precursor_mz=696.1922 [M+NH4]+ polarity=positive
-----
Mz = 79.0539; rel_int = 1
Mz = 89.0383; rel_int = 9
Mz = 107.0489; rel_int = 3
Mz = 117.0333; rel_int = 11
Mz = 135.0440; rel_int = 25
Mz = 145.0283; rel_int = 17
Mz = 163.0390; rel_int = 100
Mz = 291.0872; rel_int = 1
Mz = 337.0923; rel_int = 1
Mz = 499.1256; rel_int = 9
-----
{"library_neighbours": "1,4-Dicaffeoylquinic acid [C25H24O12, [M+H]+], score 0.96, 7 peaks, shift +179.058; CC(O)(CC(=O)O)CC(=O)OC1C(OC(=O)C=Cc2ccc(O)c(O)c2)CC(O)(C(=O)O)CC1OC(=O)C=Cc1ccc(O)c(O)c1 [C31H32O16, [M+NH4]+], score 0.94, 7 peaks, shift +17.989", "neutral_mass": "678.1585", "formula": "C34H30O15", "groups": "carboxylic acid; ester; phenol; alcohol; benzene ring", "smiles": "O=C(C=Cc1ccc(O)c(O)c1)OC1CC(O)(C(=O)O)CC(OC(=O)C=Cc2ccc(O)c(O)c2)C1OC(=O)C=Cc1ccc(O)c(O)c1", "name": "3,4,5-tricaffeoylquinic acid", "main_family": "Asteraceae", "instrument": "Orbitrap ID-X", "collision_energy": "merged NCE 15/20/60"}
